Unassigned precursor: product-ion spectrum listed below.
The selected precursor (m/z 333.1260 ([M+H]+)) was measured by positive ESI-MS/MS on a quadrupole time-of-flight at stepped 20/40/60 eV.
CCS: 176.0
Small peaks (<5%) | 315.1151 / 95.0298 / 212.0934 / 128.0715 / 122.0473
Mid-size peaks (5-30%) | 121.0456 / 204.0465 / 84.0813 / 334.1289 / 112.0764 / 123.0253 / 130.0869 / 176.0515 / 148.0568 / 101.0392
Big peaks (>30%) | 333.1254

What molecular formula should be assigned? C17H17FN2O4. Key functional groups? carboxylic acid; amide; benzene ring; piperidine; aryl fluoride. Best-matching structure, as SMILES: C(C(=O)N1CCCC(C(=O)O)C1)c1coc(-c2ccc(F)cc2)n1.
